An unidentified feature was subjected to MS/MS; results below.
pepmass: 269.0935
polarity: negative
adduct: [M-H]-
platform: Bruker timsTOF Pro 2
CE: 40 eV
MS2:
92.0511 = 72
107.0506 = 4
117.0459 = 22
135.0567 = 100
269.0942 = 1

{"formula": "C15H14N2O3", "smiles": "Cc1ccc(O)c(C(=O)Nc2ccc(C(N)=O)cc2)c1"}
